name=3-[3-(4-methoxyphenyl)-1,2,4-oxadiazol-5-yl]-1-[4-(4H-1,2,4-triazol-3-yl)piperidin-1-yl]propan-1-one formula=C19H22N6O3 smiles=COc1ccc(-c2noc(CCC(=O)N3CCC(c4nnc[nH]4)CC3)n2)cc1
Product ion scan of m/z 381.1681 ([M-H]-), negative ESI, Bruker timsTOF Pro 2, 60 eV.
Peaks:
- Big peaks (above 30% of base peak): 151.099 [C7H11N4-]
- Mid-size peaks (5-30%): 107.049 [C7H7O-] / 132.033 / 149.084 [C7H9N4-]
- Small peaks (below 5%): 94.041 [C4H4N3-] / 120.056 [C6H6N3-]
Collision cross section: 200.0
